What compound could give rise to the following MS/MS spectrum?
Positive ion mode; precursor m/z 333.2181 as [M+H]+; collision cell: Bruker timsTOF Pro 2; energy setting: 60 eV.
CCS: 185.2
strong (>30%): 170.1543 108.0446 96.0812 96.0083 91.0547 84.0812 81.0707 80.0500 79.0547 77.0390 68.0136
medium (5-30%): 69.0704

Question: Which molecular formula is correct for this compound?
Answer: C19H28N2O3
Question: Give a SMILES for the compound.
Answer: O=C(c1conc1C1CCCC1)N1CCCC(C2CCOCC2)C1
Question: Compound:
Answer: 1-(3-cyclopentyl-1,2-oxazole-4-carbonyl)-3-(oxan-4-yl)piperidine
